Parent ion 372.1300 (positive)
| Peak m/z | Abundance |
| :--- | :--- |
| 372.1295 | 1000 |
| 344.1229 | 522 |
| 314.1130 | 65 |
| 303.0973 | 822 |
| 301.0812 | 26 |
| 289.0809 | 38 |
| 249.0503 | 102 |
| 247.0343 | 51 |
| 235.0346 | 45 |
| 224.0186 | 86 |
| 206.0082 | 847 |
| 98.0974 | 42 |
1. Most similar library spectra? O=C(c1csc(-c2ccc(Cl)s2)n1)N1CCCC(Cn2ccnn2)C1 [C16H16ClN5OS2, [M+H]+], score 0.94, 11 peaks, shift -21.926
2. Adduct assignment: [M+H]+
3. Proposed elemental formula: C18H18FN5OS
4. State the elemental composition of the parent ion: C18H19FN5OS+
5. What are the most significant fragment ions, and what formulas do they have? 303.0973 C16H16FN2OS+; 249.0503 C12H10FN2OS+; 247.0343 C12H8FN2OS+; 224.0186 C13H6NOS+; 206.0082 C10H5FNOS+
6. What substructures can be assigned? amide, benzene ring, piperidine, thiazole, aryl fluoride
7. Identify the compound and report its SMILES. O=C(c1csc(-c2ccccc2F)n1)N1CCCC(Cn2ccnn2)C1
8. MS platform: Bruker timsTOF Pro 2
9. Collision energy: 20 eV
10. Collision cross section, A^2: 179.9
